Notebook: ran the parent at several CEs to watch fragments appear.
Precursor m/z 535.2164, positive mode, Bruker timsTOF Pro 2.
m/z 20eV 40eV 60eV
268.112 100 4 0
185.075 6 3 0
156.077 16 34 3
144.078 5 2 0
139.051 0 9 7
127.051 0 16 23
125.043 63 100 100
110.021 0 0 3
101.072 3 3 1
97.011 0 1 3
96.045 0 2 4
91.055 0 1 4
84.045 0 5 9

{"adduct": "[2M+H]+", "formula": "C12H17N3O2S", "smiles": "CCc1ccc(CNC(=O)NC2CNC(=O)C2)s1"}
